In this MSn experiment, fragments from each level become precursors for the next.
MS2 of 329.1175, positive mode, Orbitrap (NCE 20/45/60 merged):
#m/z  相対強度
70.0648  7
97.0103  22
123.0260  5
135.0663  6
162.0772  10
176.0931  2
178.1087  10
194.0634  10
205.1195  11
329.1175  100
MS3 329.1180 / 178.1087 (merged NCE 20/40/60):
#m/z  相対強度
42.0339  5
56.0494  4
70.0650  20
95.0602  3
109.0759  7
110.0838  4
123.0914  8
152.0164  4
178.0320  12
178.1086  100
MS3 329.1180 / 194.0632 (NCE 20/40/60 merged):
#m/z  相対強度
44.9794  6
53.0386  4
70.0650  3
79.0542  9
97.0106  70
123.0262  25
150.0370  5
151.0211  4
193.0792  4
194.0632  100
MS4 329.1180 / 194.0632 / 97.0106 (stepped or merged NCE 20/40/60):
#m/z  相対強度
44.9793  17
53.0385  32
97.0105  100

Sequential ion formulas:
C15H17N6OS+, minus C7H5NOS gives C8H12N5+
C15H17N6OS+, minus C5H5N5 gives C10H12NOS+, minus C5H7NO gives C5H5S+
{"adduct": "[M+H]+", "formula": "C15H16N6OS", "name": "2-(THIOPHEN-2-YL)-1-(4-{[1,2,4]TRIAZOLO[4,3-B]PYRIDAZIN-7-YL}PIPERAZIN-1-YL)ETHAN-1-ONE", "smiles": "O=C(Cc1cccs1)N1CCN(c2cnn3cnnc3c2)CC1"}
